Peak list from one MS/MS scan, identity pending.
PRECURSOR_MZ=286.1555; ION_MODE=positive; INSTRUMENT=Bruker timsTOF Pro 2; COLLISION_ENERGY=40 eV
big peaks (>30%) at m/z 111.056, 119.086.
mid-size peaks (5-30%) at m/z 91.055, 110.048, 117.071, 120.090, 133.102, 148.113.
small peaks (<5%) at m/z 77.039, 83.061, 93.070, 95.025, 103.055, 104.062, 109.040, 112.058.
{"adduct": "[M+H]+", "neutral_mass": "285.1477", "precursor_ion": "C16H20N3O2+", "fragments": "119.086 C9H11+, 111.056 C5H7N2O+, 91.055 C7H7+", "diagnostic_ions": "91.055 = benzyl/tropylium", "formula": "C16H19N3O2", "rdbe": "9", "groups": "amide; methoxy; benzene ring; pyrimidine", "smiles": "COc1nccc(C(=O)N(C)Cc2cc(C)ccc2C)n1"}
